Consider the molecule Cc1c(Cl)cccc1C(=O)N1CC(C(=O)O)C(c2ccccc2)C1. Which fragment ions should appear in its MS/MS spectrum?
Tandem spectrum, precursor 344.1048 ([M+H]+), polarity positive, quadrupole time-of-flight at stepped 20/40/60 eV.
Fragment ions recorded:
above 30% of base peak: m/z 153.011 [C8H6ClO+]; 125.016 [C7H6Cl+]
5-30%: m/z 344.105 [C19H19ClNO3+]; 89.039 [C7H5+]
below 5%: m/z 99.000; 326.094 [C19H17ClNO2+]; 174.091 [C11H12NO+]
